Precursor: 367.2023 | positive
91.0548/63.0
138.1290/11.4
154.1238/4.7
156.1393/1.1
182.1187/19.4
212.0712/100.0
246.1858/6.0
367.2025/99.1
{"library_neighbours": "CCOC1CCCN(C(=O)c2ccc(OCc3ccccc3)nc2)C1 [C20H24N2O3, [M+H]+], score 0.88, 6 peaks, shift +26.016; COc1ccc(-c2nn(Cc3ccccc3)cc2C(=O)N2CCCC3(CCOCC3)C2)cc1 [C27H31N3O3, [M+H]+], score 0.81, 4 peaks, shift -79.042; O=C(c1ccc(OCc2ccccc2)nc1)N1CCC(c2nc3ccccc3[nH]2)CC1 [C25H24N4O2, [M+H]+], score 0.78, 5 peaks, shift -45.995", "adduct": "[M+H]+", "candidate_formulas": "C9H25F3N8O4 (-0.2 ppm), C22H26N2O3 (+1.9 ppm), C16H28F2N2O5 (-4.4 ppm), C17H24F2N6O (-8.0 ppm), C9H26ClF3N10 (-8.8 ppm); 52 CHNOPSFCl formulas within 10 ppm", "formula": "C22H26N2O3", "fragments": "212.0712 C13H10NO2+; 182.1187 C10H16NO2+; 91.0548 C7H7+", "rdbe": "11", "smiles": "O=C(c1ccc(OCc2ccccc2)nc1)N1CCC(C2CCCO2)CC1", "instrument": "Bruker timsTOF Pro 2", "collision_energy": "20 eV", "ccs": "199.9"}
